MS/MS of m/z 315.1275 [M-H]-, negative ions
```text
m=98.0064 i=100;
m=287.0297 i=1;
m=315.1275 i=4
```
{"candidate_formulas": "C10H23Cl2FN6 (+0.8 ppm), C16H20N4OS (-3.2 ppm), C16H26ClO2P (-3.5 ppm); 23 CHNOPSFCl formulas within 5 ppm", "formula": "C16H20N4OS", "smiles": "O=C(NCC1CCN(c2ccccn2)CC1)Nc1cccs1", "instrument": "Orbitrap ID-X", "collision_energy": "30% (normalized)"}
